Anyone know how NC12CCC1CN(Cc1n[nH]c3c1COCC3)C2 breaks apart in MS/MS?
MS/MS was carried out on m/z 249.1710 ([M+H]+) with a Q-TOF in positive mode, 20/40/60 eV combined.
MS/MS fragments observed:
190.0979 100 C10H12N3O+
232.1451 80 C13H18N3O+
249.1711 50 C13H21N4O+
107.0608 38 C6H7N2+
137.0715 36 C7H9N2O+
71.0603 16
112.0999 10 C6H12N2+
176.0824 8 C9H10N3O+
110.0607 6
160.0873 6 C9H10N3+
146.0714 5 C8H8N3+
96.0809 5 C6H10N+
77.0386 5 C6H5+
119.0606 5 C7H7N2+
79.0539 4 C6H7+
133.0760 4 C8H9N2+
177.0890 4 C9H11N3O+
94.0654 4 C6H8N+
80.0494 4 C5H6N+
92.0502 3 C6H6N+
Collision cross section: 160.1
